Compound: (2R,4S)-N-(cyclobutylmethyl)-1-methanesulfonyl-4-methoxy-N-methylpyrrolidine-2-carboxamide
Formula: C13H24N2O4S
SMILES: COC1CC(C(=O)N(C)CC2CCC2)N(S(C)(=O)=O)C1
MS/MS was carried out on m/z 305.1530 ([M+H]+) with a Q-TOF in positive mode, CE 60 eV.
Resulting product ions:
68.050=1.00
100.076=0.12
146.028=0.11
78.984=0.05
82.066=0.04
67.042=0.04
70.065=0.02
CCS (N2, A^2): 167.1
